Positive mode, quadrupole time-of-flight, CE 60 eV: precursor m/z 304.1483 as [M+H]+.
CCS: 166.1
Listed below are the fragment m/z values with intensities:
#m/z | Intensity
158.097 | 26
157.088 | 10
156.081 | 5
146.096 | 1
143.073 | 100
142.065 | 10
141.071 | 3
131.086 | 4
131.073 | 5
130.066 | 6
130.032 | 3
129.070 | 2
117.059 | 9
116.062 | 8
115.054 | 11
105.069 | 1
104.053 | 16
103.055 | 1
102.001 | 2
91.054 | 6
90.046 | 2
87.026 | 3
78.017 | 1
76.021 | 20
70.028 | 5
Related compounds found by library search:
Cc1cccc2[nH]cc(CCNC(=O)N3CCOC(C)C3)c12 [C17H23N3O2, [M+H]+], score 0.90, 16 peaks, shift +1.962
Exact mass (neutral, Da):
303.1405
Formula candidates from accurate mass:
C8H23ClFN7S (+0.7 ppm), C12H24ClF2NO3 (-0.8 ppm), C16H21N3OS (+1.6 ppm), C18H19F2NO (-8.1 ppm); 28 CHNOPSFCl formulas within 10 ppm
Which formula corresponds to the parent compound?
C16H21N3OS
Are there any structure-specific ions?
130.066 = indolylmethyl (quinolinium)
How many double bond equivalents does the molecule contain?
8
Structure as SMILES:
Cc1cccc2[nH]cc(CCNC(=O)N3CCSCC3)c12
Library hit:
N-[2-(4-methyl-1H-indol-3-yl)ethyl]thiomorpholine-4-carboxamide
